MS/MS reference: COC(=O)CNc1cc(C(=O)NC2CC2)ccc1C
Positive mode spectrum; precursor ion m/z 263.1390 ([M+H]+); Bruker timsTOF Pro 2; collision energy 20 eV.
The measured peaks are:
118.066/0.08
178.088/0.08
206.082/1.00
CCS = 160.5
